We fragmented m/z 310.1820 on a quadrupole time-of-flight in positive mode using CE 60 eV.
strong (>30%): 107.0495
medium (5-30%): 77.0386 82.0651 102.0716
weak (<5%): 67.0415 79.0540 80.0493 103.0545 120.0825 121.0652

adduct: [M+H]+
formula: C17H24FNO3
smiles: CCCOc1ccc(CCC(=O)N2CC(F)CC2CO)cc1
